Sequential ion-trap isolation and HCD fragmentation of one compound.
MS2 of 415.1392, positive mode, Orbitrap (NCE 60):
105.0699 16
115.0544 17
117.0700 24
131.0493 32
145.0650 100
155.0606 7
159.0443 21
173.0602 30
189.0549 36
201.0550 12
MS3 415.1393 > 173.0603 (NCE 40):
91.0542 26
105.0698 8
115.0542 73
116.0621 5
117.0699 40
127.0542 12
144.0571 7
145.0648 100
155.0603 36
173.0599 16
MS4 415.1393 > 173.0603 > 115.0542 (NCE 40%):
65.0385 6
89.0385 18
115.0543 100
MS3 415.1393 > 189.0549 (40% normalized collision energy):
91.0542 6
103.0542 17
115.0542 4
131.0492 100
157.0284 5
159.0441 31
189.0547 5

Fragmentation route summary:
C22H23O8+ -(C11H14O6)-> C11H9O2+ -(C2H2O2)-> C9H7+
C22H23O8+ -(C11H14O5)-> C11H9O3+
- Adduct: [M+H]+
- Best-fit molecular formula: C22H22O8
- What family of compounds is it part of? Lignans, neolignans and related compounds > Lignan lactones
- Biosynthesis-based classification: Shikimates and Phenylpropanoids; Lignans
- Suggested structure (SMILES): COc1cc(C2c3cc4c(c(O)c3CC3COC(=O)C32)OCO4)cc(OC)c1OC
- Compound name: beta-Peltatin
- Natural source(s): Podophyllum peltatum, Sinopodophyllum hexandrum, among others
